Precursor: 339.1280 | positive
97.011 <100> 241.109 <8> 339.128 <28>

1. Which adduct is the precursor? [M+H]+
2. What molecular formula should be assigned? C18H18N4OS
3. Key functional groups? amide; tertiary amine; benzene ring; piperazine; thiophene
4. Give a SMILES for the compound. c1ccc2ncc(C(=O)N3CCN(Cc4ccsc4)CC3)nc2c1
5. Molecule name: 2-{4-[(thiophen-3-yl)methyl]piperazine-1-carbonyl}quinoxaline
6. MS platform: Bruker timsTOF Pro 2
7. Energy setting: stepped 20/40/60 eV
8. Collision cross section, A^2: 184.7
